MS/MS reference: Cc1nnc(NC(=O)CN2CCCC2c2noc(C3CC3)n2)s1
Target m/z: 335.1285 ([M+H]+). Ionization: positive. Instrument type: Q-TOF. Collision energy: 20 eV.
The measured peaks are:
110.060:8
192.114:15
225.081:100
335.130:8
Ion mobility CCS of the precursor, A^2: 180.1
